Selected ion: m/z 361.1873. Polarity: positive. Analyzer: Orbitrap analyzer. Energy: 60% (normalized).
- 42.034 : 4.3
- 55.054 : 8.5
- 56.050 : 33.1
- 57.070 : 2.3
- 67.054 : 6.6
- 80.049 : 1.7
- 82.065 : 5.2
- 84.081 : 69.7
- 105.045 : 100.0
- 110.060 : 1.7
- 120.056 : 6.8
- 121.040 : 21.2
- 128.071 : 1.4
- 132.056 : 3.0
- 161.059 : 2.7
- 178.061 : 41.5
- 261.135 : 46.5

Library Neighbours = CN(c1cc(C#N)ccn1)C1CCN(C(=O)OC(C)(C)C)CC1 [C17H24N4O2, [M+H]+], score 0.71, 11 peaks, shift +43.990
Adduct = [M+H]+
Candidate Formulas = C18H24N4O4 (+0.7 ppm), C19H20N8 (-3.0 ppm), C20H31Cl2F (+3.7 ppm), C13H24F4N4O3 (+4.4 ppm), C17H28O8 (+4.5 ppm); 30 CHNOPSFCl formulas within 5 ppm
Formula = C18H24N4O4
Precursor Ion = C18H25N4O4+
Fragments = 261.135 C13H17N4O2+, 178.061 C8H8N3O2+, 105.045 C6H5N2+, 84.081 C5H10N+, 56.050 C3H6N+
Rdbe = 9
Class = Organoheterocyclic compounds > Piperidines > Piperidinecarboxylic acids and derivatives
Smiles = CC(C)(C)OC(=O)N1CCC(OCc2nc(-c3ccncc3)no2)CC1
